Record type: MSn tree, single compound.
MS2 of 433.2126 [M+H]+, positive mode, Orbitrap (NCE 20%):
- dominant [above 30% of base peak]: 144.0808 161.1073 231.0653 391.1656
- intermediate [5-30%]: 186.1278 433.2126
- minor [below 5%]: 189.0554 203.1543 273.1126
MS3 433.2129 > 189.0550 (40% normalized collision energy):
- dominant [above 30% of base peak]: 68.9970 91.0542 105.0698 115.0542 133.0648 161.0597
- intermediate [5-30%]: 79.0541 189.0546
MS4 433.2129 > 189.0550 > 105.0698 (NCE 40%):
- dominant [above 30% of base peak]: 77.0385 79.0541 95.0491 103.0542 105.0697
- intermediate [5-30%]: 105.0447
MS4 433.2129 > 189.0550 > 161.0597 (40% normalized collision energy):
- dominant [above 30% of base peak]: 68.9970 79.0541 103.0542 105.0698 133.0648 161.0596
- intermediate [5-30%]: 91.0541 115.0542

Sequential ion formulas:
C26H29N2O4+ -(C15H20N2O)-> C11H9O3+ -(CO)-> C10H9O2+
Formula: C26H28N2O4. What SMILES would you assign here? Cc1cc(=O)oc2cc(OC(C)C)c(CCC(=O)NCCc3c[nH]c4ccccc34)cc12. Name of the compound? N-[2-(1H-indol-3-yl)ethyl]-3-[4-methyl-2-oxo-7-(propan-2-yloxy)-2H-chromen-6-yl]propanamide.
